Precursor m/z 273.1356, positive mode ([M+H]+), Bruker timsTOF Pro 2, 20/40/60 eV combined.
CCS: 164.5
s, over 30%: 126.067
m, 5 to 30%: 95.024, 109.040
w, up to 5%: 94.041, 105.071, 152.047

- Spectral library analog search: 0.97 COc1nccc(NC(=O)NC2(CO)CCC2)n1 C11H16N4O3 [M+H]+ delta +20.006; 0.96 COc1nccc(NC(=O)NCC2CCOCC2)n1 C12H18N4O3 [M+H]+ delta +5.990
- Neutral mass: 272.1273
- Give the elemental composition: C14H16N4O2
- Calculated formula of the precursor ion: C14H17N4O2+
- how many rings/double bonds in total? 9
- Canonical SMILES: c1ccc(C(C)NC(=O)Nc2ccnc(OC)n2)cc1
